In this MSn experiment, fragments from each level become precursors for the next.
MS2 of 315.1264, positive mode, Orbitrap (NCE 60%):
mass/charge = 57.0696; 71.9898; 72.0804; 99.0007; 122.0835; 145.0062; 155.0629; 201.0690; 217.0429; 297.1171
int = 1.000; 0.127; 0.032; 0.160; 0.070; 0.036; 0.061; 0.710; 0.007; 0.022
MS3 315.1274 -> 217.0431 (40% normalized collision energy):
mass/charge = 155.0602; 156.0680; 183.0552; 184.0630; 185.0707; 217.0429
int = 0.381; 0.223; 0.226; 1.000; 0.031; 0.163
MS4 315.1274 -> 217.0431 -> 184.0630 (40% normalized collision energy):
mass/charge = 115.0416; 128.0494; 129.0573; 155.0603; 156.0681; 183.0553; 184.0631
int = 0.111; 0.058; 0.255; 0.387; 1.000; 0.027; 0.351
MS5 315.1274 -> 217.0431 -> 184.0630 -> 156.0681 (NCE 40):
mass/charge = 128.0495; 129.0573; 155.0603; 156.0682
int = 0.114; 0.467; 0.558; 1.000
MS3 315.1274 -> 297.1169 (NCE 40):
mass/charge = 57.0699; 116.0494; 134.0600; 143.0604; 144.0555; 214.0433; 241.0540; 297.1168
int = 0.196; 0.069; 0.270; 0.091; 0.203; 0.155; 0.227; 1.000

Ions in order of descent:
C16H19N4OS+ -(H2O)-> C16H17N4S+
Adduct	[M+H]+
Formula	C16H18N4OS
Smiles	CC(C)CNc1nc(C(=O)Nc2cccc3[nH]ccc23)cs1
